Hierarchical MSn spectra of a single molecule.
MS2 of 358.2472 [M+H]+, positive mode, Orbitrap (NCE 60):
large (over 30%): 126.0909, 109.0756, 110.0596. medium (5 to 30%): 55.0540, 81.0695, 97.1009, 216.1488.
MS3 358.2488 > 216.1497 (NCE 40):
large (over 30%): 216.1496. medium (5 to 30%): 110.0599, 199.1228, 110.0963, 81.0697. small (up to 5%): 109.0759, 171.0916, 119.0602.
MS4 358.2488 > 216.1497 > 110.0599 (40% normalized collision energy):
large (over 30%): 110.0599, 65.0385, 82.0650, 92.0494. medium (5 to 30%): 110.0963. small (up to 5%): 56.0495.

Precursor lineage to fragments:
C21H32N3O2+ -(C8H14O2)-> C13H18N3+
FORMULA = C21H31N3O2
SMILES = O=C(CC1CCCCC1)NC1CCC(C(=O)NCc2ccccn2)CC1
